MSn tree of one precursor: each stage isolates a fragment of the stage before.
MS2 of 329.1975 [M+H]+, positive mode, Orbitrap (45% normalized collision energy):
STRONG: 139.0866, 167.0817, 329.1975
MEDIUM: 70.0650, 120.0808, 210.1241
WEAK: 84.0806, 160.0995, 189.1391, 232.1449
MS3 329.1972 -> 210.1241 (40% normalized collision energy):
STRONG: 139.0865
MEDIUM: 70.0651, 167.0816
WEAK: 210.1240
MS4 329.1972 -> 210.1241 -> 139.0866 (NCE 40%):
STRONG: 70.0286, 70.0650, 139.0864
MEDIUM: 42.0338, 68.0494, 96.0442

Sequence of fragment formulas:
C18H25N4O2+ -(C8H9N)-> C10H16N3O2+ -(C3H5NO)-> C7H11N2O+
Neutral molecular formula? C18H24N4O2. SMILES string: O=C1C2CCCN2C(=O)N1CCN1CCN(c2ccccc2)CC1. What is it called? 2-[2-(4-phenyl-1-piperazinyl)ethyl]tetrahydro-1H-pyrrolo[1,2-c]imidazole-1,3(2H)-dione.
